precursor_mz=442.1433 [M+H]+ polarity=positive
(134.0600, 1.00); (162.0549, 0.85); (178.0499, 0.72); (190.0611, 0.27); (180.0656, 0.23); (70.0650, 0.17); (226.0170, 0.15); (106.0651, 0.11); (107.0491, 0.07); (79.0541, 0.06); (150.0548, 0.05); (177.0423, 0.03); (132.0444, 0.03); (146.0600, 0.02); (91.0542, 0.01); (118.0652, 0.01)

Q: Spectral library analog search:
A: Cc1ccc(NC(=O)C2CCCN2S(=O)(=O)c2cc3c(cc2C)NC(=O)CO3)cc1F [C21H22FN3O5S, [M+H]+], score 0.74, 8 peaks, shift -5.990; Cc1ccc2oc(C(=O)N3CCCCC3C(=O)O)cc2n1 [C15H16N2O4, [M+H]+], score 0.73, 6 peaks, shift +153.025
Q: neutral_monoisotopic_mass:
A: 441.1358
Q: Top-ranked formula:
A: C22H23N3O5S
Q: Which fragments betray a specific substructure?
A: 70.0650 = pyrrolinium (proline/pyrrolidine immonium)
Q: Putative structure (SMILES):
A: Cc1cc2c(cc1S(=O)(=O)N1CCCC1C(=O)N1CCc3ccccc31)OCC(=O)N2
Q: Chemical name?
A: 7-{[2-(2,3-DIHYDRO-1H-INDOLE-1-CARBONYL)PYRROLIDIN-1-YL]SULFONYL}-6-METHYL-3,4-DIHYDRO-2H-1,4-BENZOXAZIN-3-ONE
Q: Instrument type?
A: Orbitrap ID-X
Q: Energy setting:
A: 60% (normalized)
